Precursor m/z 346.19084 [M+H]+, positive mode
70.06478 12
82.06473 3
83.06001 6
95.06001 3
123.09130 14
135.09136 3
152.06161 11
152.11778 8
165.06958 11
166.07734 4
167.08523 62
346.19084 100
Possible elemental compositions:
C14H27N5O3S (+0.3 ppm), C14H24F5N3O (-1.1 ppm), C22H23N3O (-1.6 ppm), C12H29FN3O5P (+2.0 ppm), C16H28ClF4N (-3.1 ppm); 17 CHNOPSFCl formulas within 5 ppm
What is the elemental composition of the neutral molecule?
C22H23N3O
What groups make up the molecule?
amide; benzene ring; imidazole
Deduced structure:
Cc1nccn1CC1CN(C(=O)C(c2ccccc2)c2ccccc2)C1
MS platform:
Orbitrap ID-X
CE:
stepped or merged NCE 20/45/60
